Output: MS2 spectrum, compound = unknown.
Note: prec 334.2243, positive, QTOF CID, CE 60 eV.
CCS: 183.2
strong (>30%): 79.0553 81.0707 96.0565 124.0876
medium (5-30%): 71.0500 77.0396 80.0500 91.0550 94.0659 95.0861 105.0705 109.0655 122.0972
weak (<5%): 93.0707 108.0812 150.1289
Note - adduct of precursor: [M+H]+. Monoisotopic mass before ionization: 333.2165. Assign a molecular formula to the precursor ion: C17H28N5O2+. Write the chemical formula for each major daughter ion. 124.0876 C6H10N3+; 109.0655 C7H9O+; 105.0705 C8H9+; 96.0565 C4H6N3+; 91.0550 C7H7+; 81.0707 C6H9+; 79.0553 C6H7+; 77.0396 C6H5+. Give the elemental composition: C17H27N5O2. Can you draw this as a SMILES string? CCn1nc(C)c(CNC(=O)N2CC3(CCC3)C2C2CCCO2)n1.
